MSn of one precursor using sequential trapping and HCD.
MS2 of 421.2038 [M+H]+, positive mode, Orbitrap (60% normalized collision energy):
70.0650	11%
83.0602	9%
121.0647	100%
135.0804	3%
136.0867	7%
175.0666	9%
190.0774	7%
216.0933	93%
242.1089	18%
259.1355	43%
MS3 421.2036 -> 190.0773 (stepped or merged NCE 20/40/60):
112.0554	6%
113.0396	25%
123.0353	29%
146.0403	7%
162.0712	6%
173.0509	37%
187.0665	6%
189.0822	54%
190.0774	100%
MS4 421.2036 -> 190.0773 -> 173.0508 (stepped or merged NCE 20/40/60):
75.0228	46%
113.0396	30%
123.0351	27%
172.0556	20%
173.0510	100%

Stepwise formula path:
C24H26FN4O2+ -(C14H17NO2)-> C10H9FN3+ -(H3N)-> C10H6FN2+
From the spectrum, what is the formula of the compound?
C24H25FN4O2
Predicted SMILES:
COc1ccc(CCC(=O)N2CCN(c3ccc(-c4ccc(F)cc4)nn3)CC2)cc1
